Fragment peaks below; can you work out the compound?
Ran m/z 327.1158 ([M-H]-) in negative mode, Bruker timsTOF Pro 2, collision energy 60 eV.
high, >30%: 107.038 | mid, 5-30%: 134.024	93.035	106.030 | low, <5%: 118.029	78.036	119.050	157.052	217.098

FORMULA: C15H18F2N2O4
SMILES: O=C(O)c1cc(NC(=O)C2CCN(CC(F)F)CC2)ccc1O
